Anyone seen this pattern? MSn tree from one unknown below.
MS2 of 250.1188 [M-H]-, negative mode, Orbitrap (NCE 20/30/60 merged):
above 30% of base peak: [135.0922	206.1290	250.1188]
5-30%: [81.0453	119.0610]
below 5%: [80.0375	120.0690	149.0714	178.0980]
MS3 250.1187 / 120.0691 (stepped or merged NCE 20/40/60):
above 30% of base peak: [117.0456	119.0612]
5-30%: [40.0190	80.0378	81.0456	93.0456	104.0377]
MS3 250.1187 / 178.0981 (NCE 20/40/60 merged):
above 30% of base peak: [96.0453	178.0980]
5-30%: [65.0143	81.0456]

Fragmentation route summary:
C12H16N3O3-, minus C5H8NO3 gives C7H8N2-
C12H16N3O3-, minus C3H4O2 gives C9H12N3O-
{"formula": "C12H17N3O3", "smiles": "CCN1C(=O)CCC(C(=O)O)C1c1nccn1C"}
